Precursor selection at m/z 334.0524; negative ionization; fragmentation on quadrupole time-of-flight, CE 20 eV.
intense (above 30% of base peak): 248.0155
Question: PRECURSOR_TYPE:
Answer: [M-H]-
Question: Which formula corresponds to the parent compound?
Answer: C13H18ClNO5S
Question: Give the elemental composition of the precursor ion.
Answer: C13H17ClNO5S-
Question: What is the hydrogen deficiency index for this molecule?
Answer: 5
Question: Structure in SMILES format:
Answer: CCN(C(C)CC(=O)O)S(=O)(=O)c1ccc(OC)c(Cl)c1
